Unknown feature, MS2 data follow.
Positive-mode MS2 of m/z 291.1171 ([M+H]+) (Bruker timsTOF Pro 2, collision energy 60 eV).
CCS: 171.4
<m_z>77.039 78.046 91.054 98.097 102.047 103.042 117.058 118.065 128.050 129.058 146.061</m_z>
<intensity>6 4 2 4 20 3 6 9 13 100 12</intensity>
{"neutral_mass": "290.1089", "diagnostic_ions": "77.039 = phenyl", "formula": "C15H18N2O2S", "rdbe": "8", "groups": "sulfonamide, benzene ring, pyridine, piperidine", "name": "6-[(3-methylpiperidin-1-yl)sulfonyl]quinoline", "smiles": "CC1CCCN(S(=O)(=O)c2ccc3ncccc3c2)C1"}
